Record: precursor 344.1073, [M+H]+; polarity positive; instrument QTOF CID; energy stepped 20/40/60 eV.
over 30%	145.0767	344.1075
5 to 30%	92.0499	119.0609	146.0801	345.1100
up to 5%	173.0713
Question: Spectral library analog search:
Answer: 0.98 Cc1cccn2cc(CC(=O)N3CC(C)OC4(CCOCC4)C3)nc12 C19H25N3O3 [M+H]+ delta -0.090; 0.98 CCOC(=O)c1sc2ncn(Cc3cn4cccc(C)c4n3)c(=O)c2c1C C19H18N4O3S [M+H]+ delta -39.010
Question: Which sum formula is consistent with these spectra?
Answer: C17H17N3O3S
Question: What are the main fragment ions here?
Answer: 145.0767 C9H9N2+, 119.0609 C7H7N2+, 92.0499 C6H6N+
Question: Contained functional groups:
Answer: amide, sulfone, benzene ring, pyridine, imidazole
Question: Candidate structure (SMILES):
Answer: Cc1cccn2cc(CC(=O)Nc3ccccc3S(C)(=O)=O)nc12
